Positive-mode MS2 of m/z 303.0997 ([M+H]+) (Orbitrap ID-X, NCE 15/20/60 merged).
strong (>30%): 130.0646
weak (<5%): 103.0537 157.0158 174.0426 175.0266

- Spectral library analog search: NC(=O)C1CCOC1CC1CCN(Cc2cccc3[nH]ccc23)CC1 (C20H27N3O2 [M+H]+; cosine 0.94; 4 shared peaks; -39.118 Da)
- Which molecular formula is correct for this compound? C15H15ClN4O
- Composition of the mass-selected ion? C15H16ClN4O+
- Contained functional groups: amide, benzene ring, indole, pyrazole, aryl chloride
- Structure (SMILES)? C(NC(=O)c1nn(CC)cc1Cl)c1cc2ccccc2[nH]1
- Identity: 4-chloro-1-ethyl-N-(1H-indol-2-ylmethyl)-1H-pyrazole-3-carboxamide
